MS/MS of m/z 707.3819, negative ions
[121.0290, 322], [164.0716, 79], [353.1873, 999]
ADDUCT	[2M-H]-
FORMULA	C21H26N2O3
SMILES	Cc1ccccc1C(C)(C)CNC(=O)N1CCOc2cc(O)ccc2C1
NAME	8-hydroxy-N-[2-methyl-2-(2-methylphenyl)propyl]-2,3,4,5-tetrahydro-1,4-benzoxazepine-4-carboxamide
INSTRUMENT	Bruker timsTOF Pro 2
COLLISION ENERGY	20/40/60 eV combined
CCS	261.1
